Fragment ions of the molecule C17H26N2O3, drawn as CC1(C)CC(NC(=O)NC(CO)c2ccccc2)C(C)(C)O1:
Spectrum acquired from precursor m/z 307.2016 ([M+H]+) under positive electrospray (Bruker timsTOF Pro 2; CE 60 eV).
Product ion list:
* 120.083	4% C8H10N+
* 109.101	20% C8H13+
* 107.087	3% C8H11+
* 103.055	100% C8H7+
* 96.081	9% C6H10N+
* 91.055	7% C7H7+
* 88.076	6% C4H10NO+
* 86.097	8% C5H12N+
* 81.070	19% C6H9+
* 79.054	21% C6H7+
* 77.039	39% C6H5+
* 71.073	3% C4H9N+
* 70.065	30% C4H8N+
* 69.070	3% C5H9+
* 67.054	24% C5H7+
* 65.040	5% C5H5+
CCS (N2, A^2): 173.8
